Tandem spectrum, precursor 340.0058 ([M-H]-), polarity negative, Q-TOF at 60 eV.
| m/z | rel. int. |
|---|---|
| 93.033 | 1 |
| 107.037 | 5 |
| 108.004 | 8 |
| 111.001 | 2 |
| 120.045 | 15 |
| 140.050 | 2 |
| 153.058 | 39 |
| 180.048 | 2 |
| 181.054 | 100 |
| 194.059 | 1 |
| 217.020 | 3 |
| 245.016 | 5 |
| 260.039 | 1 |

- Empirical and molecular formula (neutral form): C14H12ClNO5S
- Predicted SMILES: CN(c1cccc(O)c1)S(=O)(=O)c1ccc(C(=O)O)cc1Cl
- Name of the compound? 3-chloro-4-[(3-hydroxyphenyl)(methyl)sulfamoyl]benzoic acid
